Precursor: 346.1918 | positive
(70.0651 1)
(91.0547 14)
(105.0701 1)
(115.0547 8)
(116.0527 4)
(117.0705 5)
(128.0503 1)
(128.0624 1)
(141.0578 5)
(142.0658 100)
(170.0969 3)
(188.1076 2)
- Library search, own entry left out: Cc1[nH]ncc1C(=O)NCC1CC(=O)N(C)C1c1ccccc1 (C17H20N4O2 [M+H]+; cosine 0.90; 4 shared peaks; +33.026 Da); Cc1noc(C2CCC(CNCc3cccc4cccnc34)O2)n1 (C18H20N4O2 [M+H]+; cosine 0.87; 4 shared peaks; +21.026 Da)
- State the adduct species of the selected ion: [M+H]+
- Possible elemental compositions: C22H23N3O (+1.2 ppm), C11H23N9O4 (-8.0 ppm), C13H26F3N3O4 (-8.7 ppm); 36 CHNOPSFCl formulas within 10 ppm
- What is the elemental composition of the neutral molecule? C22H23N3O
- Annotate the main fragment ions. 142.0658 C10H8N+; 141.0578 C10H7N+; 117.0705 C9H9+; 115.0547 C9H7+; 91.0547 C7H7+
- Propose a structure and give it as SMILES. O=C(NCc1cccc2cccnc12)N1CCCC1Cc1ccccc1
- Which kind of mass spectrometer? Bruker timsTOF Pro 2
- Collision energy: 60 eV
- Collision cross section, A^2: 177.3
